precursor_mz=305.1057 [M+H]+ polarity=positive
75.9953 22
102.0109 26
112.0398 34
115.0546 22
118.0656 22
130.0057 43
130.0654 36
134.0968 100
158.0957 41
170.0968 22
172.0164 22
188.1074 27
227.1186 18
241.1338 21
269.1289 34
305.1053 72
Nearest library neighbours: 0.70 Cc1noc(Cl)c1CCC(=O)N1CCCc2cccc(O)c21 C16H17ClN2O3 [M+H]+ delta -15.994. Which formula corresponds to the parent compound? C16H17ClN2O2. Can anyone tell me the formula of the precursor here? C16H18ClN2O2+. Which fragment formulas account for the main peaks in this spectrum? 269.1289 C16H17N2O2+, 158.0957 C11H12N+, 134.0968 C9H12N+, 130.0654 C9H8N+, 130.0057 C5H5ClNO+. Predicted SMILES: C=CCN(C(=O)CCc1c(C)noc1Cl)c1ccccc1. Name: 3-(5-chloro-3-methyl-1,2-oxazol-4-yl)-N-phenyl-N-(prop-2-en-1-yl)propanamide. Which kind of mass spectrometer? Bruker timsTOF Pro 2. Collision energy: stepped 20/40/60 eV. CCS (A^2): 164.2.
